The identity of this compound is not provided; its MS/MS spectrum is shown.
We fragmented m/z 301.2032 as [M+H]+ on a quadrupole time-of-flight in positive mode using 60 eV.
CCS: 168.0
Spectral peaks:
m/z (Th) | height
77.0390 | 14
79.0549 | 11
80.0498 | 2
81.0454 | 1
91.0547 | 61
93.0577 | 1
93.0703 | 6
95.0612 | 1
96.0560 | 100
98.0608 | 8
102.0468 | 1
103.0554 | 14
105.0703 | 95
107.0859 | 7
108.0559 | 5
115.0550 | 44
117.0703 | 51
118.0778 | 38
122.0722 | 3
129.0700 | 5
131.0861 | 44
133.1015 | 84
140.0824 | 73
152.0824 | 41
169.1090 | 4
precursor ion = C17H25N4O+
formula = C17H24N4O
groups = secondary amine, benzene ring
smiles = Cc1ccc(C(C)NCc2nnc3n2CCOCC3)cc1C
